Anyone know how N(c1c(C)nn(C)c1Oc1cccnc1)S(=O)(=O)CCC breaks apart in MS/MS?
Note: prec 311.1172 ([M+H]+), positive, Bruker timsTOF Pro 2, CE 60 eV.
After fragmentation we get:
strong (30-100%)	78.0344 [C5H4N+], 79.0423 [C5H5N+]
medium (5-30%)	96.0449 [C5H6NO+], 105.0451, 121.0404, 131.0608, 133.0760
Ion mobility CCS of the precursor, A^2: 168.0
